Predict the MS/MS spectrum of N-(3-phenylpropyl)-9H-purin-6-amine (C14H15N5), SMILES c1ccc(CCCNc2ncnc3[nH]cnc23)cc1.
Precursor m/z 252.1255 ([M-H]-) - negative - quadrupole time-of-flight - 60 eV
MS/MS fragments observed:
strong (>30%): 117.021 [C5HN4-] 132.032 [C5H2N5-] 133.040 [C5H3N5-]
medium (5-30%): 66.010 90.010 106.029 107.036 119.036 [C5H3N4-]
Collision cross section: 164.6
